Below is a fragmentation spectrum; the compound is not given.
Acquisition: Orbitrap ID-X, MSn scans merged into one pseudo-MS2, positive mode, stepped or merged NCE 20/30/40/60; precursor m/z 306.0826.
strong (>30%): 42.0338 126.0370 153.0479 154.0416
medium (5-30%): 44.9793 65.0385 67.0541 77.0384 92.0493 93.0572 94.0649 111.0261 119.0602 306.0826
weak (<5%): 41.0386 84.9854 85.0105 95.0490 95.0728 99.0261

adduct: [M+H]+
formula: C15H16ClN3S
smiles: CC(=NNc1nc2c(s1)CCCC2)c1ccc(Cl)cc1
